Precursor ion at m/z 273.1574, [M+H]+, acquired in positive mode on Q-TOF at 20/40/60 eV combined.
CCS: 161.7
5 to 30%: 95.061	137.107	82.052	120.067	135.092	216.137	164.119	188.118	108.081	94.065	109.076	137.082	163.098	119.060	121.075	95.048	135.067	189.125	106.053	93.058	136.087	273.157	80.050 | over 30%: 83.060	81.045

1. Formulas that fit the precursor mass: C12H16N8 (+1.2 ppm), C11H20N4O4 (+6.1 ppm), C9H22F2N4OS (+6.9 ppm); 12 CHNOPSFCl formulas within 10 ppm
2. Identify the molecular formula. C12H16N8
3. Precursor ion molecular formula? C12H17N8+
4. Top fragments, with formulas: 137.107 C8H13N2+, 135.092 C8H11N2+, 120.067 C7H8N2+, 108.081 C7H10N+, 95.061 C5H7N2+, 83.060 C4H7N2+, 82.052 C4H6N2+, 81.045 C4H5N2+
5. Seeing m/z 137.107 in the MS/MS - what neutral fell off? C4H4N6
6. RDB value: 9
7. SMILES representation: Cc1cnn(C(C)C(C)Nc2ccc3nnnn3n2)c1
